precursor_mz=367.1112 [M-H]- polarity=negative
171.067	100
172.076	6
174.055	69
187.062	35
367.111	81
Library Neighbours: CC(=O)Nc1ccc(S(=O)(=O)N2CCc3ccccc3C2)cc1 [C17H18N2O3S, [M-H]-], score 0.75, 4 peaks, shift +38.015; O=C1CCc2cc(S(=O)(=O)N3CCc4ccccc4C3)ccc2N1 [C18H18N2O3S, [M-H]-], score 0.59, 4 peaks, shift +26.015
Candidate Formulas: C12H24N4O5S2 (-0.9 ppm), C17H24ClF3OS (-1.0 ppm), C20H20N2O3S (-2.7 ppm), C12H19ClF6N4 (-4.8 ppm); 58 CHNOPSFCl formulas within 5 ppm
Formula: C20H20N2O3S
Fragments: 172.076 C11H10NO-, 171.067 C11H9NO-
Smiles: c1c(C)c2cc(S(=O)(=O)N3CCc4ccccc4C3)cc(C)c2[nH]c1=O
Instrument: Orbitrap ID-X
Collision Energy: merged NCE 20/45/60
